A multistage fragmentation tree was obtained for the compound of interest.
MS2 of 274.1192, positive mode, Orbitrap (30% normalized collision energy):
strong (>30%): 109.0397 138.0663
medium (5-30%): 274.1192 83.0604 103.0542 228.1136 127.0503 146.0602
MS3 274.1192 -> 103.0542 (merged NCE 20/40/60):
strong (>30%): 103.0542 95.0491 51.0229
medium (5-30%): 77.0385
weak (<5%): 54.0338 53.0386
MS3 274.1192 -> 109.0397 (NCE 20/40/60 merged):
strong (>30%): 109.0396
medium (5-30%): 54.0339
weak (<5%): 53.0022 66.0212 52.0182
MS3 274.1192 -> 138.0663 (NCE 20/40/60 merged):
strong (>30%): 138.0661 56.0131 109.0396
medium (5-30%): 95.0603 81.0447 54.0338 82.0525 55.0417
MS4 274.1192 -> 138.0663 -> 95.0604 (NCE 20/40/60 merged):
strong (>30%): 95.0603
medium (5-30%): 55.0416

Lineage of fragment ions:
C14H16N3O3+ -(C6H9N3O3)-> C8H7+
C14H16N3O3+ -(C9H11NO2)-> C5H5N2O+
C14H16N3O3+ -(C8H8O2)-> C6H8N3O+ -(CHNO)-> C5H7N2+
How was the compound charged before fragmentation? [M+H]+. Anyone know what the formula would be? C14H15N3O3. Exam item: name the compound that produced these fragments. 3-[(1-methyl-1H-pyrazol-5-yl)formamido]-2-phenylpropanoic acid. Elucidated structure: Cn1nccc1C(=O)NCC(C(=O)O)c1ccccc1.
